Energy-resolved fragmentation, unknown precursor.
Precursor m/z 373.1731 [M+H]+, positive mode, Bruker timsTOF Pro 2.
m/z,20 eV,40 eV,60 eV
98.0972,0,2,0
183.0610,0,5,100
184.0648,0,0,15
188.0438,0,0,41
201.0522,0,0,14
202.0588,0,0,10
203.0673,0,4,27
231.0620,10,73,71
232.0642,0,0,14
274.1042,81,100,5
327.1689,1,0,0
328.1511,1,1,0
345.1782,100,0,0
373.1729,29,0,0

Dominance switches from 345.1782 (C20H23F2N2O+) to 183.0610 (C13H8F+) across the collision energy range.
- Annotate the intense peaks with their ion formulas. 345.1782 C20H23F2N2O+, 274.1042 C16H14F2NO+, 231.0620 C14H9F2O+, 203.0673 C13H9F2+, 201.0522 C13H7F2+, 188.0438 C12H6F2+, 183.0610 C13H8F+
- Write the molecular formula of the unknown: C21H22F2N2O2
- Best-matching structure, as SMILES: Cc1cc(F)ccc1-c1ccc(C(=O)N2CCNC(=O)C2C(C)C)cc1F
